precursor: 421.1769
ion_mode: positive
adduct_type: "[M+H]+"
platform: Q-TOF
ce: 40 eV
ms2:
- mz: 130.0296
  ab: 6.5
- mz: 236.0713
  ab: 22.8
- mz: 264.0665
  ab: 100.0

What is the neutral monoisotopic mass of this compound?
420.1685
Predicted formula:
C24H24N2O5
Looking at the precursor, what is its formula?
C24H25N2O5+
Unsaturation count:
14
Key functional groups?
ester, amide, imide, benzene ring, piperidine
Structure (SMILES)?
CCOC(=O)C1CCCN(C(=O)c2cccc(CN3C(=O)c4ccccc4C3=O)c2)C1
Give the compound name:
ethyl 1-{3-[(1,3-dioxo-2,3-dihydro-1H-isoindol-2-yl)methyl]benzoyl}piperidine-3-carboxylate
